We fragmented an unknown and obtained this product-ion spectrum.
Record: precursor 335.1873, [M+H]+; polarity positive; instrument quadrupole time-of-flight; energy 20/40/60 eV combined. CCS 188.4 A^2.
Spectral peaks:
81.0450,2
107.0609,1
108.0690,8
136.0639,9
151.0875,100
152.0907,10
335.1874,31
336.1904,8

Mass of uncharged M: 334.1794. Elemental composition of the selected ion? C20H23N4O+. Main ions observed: 151.0875 C8H11N2O+; 136.0639 C7H8N2O+; 108.0690 C6H8N2+. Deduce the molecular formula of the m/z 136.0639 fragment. C7H8N2O+. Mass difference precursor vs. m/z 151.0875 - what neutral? C12H12N2. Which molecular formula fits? C20H22N4O. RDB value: 12. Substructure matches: amide, benzene ring, pyridine, pyrazole. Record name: 1-methyl-5-(propan-2-yl)-N-{2-[(pyridin-3-yl)methyl]phenyl}-1H-pyrazole-3-carboxamide. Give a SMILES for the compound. c1(C(C)C)cc(C(=O)Nc2ccccc2Cc2cccnc2)nn1C.
